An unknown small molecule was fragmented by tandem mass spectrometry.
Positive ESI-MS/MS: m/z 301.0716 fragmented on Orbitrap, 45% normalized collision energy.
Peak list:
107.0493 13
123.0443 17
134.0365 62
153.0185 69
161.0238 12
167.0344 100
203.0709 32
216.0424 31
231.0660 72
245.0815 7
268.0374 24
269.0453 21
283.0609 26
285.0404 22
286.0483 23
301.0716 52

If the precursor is [M+H]+, then M = 301.0716 - 1.0073 = 300.0643 Da.
With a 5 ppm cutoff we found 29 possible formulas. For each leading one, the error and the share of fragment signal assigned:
C9H12N6O4S +0.8 ppm, 87%
C16H12O6 +3.1 ppm, 100%
C14H14F2O3S +3.8 ppm, 100%
Equal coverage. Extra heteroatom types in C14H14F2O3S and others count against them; C16H12O6 stands (+3.1 ppm, RDBE 11).
Assigned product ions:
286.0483 C15H10O6+, loss of a methyl radical (CH3)
285.0404 C15H9O6+, loss of CH4
283.0609 C16H11O5+, loss of water (H2O)
269.0453 C15H9O5+, loss of methanol (CH4O)
268.0374 C15H8O5+, loss of CH5O
153.0185 C7H5O4+, loss of C9H8O2; flavonoid A-ring RDA ion (1,3A+)
134.0365 C8H6O2+, loss of C8H7O4
Thus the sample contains Barpisoflavone A (C16H12O6), drawn as COc1cc(O)cc2occ(-c3ccc(O)cc3O)c(=O)c12.
Classify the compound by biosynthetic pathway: Shikimates and Phenylpropanoids / Isoflavonoids
